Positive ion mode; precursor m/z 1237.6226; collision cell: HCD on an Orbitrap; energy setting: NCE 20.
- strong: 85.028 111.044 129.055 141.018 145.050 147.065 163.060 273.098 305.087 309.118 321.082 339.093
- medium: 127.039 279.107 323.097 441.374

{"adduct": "[M+H]+", "formula": "C59H96O27", "np_class": "Terpenoids > Triterpenoids", "groups": "carboxylic acid, alcohol, glycoside", "smiles": "CC1OC(OC2C(OC3C(O)C(C(=O)O)OC(OC4CCC5(C)C(CCC6(C)C5CCC57OCC8(CCC(C)(C)CC85)C(O)CC67C)C4(C)C)C3OC3OC(CO)C(OC4OCC(O)C(O)C4O)C(O)C3O)OC(CO)C(O)C2O)C(O)C(O)C1O", "name": "Primulic acid 2", "reported_from": "Primula veris"}
